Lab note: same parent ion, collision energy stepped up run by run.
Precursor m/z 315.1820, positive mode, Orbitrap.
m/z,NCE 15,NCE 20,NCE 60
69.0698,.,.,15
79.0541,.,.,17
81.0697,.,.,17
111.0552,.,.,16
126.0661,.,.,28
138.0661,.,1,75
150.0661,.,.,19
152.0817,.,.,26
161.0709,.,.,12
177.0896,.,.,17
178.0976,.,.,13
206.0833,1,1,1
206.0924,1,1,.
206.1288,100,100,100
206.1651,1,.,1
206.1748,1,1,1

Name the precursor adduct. [M+H]+. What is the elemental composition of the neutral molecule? C17H22N4O2. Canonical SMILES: COc1nccnc1N1CCC(COc2ncccc2C)CC1.
